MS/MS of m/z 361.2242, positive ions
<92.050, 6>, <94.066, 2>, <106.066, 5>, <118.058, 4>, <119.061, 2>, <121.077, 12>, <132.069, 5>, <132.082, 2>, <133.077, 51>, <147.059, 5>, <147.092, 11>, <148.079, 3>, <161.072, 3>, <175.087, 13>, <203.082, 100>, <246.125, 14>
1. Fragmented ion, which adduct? [M+H]+
2. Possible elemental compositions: C19H28N4O3 (+2.2 ppm), C18H33ClN2O3 (-2.9 ppm), C17H25FN8 (-4.7 ppm), C19H31ClF2N2 (+7.1 ppm), C24H28N2O (-9.0 ppm); 29 CHNOPSFCl formulas within 10 ppm
3. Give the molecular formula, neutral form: C19H28N4O3
4. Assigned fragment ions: 246.125 C13H16N3O2+, 203.082 C11H11N2O2+, 175.087 C10H11N2O+, 133.077 C8H9N2+, 121.077 C7H9N2+
5. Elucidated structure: CN1CCC(=O)Nc2cc(C(=O)NCCN3CCOC(C)(C)C3)ccc21
6. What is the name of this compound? N-[2-(2,2-dimethylmorpholin-4-yl)ethyl]-1-methyl-4-oxo-2,3,4,5-tetrahydro-1H-1,5-benzodiazepine-7-carboxamide
7. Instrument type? Bruker timsTOF Pro 2
8. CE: 60 eV
9. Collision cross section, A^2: 196.2
